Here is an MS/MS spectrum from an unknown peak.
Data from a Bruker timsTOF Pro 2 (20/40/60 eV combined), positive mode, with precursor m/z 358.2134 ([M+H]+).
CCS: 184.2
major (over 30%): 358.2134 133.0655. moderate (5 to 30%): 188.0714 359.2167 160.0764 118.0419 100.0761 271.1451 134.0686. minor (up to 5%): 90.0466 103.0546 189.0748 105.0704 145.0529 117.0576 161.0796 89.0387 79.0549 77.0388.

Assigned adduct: [M+H]+. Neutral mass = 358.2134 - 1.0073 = 357.2061 Da.
41 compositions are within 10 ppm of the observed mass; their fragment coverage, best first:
C20H27N3O3 +2.5 ppm, 86%
C15H28ClN7O +4.9 ppm, 77%
C14H28N7O2P +5.4 ppm, 74%
Top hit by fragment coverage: C20H27N3O3 [+2.5 ppm, RDBE 9]
Fragment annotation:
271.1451 C16H19N2O2+, loss of morpholine (C4H9NO)
188.0714 C11H10NO2+, loss of C9H18N2O
160.0764 C10H10NO+, loss of C10H18N2O2
100.0761 C5H10NO+, loss of C15H18N2O2; methylene-morpholinium
90.0466 C7H6+, loss of C13H22N3O3
For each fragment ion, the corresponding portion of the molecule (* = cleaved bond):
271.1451 *CC1CCN(Cc2coc(-c3ccc(OC)cc3)n2)C1
188.0714 *Cc1coc(-c2ccc(OC)cc2)n1
160.0764 *Cc1coc(-c2ccc(*)cc2)n1
100.0761 *CN1CCOCC1
Annotated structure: 4-[(1-{[2-(4-methoxyphenyl)-1,3-oxazol-4-yl]methyl}pyrrolidin-3-yl)methyl]morpholine (C20H27N3O3), COc1ccc(-c2nc(CN3CCC(CN4CCOCC4)C3)co2)cc1
